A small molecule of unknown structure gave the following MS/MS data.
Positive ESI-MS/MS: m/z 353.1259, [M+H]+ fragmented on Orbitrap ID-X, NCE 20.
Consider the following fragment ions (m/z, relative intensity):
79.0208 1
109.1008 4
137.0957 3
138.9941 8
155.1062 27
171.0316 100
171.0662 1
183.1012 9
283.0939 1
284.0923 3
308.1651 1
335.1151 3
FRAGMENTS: 183.1012 C10H15O3+, 171.0316 C7H8ClN2O+, 155.1062 C9H15O2+
FORMULA: C17H21ClN2O4
RDBE: 8
SMILES: CC1(C(=O)O)CCC(C(=O)NNC(=O)c2ccccc2Cl)C1(C)C
NAME: 3-{[2-(2-chlorobenzoyl)hydrazino]carbonyl}-1,2,2-trimethylcyclopentanecarboxylic acid
